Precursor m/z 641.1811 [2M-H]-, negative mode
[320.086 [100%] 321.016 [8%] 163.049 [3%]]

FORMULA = C12H14F3N3O4
SMILES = CCn1ncc(C(=O)N2CCOC(C(=O)O)C2)c1C(F)(F)F
INSTRUMENT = Bruker timsTOF Pro 2
COLLISION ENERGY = 20/40/60 eV combined
CCS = 232.0
